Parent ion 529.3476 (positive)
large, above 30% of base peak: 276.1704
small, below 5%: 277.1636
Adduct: [2M+Na]+
Formula: C13H23N3O2
Precursor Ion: C26H46N6NaO4+
Instrument: Bruker timsTOF Pro 2
Collision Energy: 20 eV
Ccs: 231.2
